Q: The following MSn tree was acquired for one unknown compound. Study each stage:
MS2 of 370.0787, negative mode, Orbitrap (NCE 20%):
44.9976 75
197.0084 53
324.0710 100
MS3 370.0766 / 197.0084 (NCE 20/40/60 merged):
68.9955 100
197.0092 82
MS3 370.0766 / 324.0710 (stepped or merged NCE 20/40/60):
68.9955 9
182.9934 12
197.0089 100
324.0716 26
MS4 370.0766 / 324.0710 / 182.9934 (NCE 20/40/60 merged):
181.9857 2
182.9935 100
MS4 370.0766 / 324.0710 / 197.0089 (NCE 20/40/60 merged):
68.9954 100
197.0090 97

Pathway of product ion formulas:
C13H16ClF3N3O4-, minus C7H11NO4 gives C6H5ClF3N2-
C13H16ClF3N3O4-, minus CH2O2 gives C12H14ClF3N3O2-, minus C7H11NO2 gives C5H3ClF3N2-
C13H16ClF3N3O4-, minus CH2O2 gives C12H14ClF3N3O2-, minus C6H9NO2 gives C6H5ClF3N2-
{"adduct": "[M+HCOO]-", "formula": "C12H15ClF3N3O2", "smiles": "Cc1c(Cl)c(C(F)(F)F)nn1CC(=O)NCC1CCCO1"}
